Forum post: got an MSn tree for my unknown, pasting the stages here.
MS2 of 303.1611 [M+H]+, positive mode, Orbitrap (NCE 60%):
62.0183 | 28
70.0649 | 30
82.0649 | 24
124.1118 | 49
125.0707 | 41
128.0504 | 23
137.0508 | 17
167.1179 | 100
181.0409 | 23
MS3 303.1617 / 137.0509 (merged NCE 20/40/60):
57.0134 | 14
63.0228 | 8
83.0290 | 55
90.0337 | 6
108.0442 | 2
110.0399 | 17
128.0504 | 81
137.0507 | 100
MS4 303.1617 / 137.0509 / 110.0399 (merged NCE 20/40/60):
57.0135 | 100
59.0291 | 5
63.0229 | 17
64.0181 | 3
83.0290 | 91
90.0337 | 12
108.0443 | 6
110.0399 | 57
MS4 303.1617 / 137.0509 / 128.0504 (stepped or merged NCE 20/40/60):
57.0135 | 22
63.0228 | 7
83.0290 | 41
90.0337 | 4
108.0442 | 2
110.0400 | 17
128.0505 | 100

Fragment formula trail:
C16H20FN4O+, minus C9H14N2O gives C7H6FN2+, minus CHN gives C6H5FN+
{"formula": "C16H19FN4O", "smiles": "c1nc(C(=O)NC2CN(C3CC3)CC2C)n2cccc(F)c12"}
